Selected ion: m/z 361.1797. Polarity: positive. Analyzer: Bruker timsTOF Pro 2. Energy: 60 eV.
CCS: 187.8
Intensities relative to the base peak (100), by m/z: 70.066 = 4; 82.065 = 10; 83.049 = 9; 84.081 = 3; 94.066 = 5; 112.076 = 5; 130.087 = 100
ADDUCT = [M+H]+
NEUTRAL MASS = 360.1719
PRECURSOR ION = C16H29N2O5S+
FRAGMENTS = 130.087 C6H12NO2+, 112.076 C6H10NO+, 94.066 C6H8N+, 83.049 C5H7O+, 82.065 C5H8N+, 70.066 C4H8N+
DIAGNOSTIC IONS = 70.066 = pyrrolinium (proline/pyrrolidine immonium)
FORMULA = C16H28N2O5S
SMILES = O=C(CN1CC(O)CC1CO)N(C1CCCC1)C1CCS(=O)(=O)C1
